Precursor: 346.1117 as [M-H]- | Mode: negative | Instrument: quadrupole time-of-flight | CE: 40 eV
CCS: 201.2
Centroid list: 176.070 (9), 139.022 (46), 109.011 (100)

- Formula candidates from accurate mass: C18H21NO4S (-0.4 ppm), C9H20F2N5O5P (+5.7 ppm), C16H18FN5OS (-7.6 ppm); 72 CHNOPSFCl formulas within 10 ppm
- Deduce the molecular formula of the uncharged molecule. C18H21NO4S
- Which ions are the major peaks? 139.022 C7H7OS-; 109.011 C6H5S-
- Fragment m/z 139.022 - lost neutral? C11H13NO3
- Does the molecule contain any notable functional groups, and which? amide; alcohol; methoxy; benzene ring; thiophene
- SMILES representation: COc1ccc(C(CCO)NC(=O)c2cc3c(s2)CCOC3)cc1
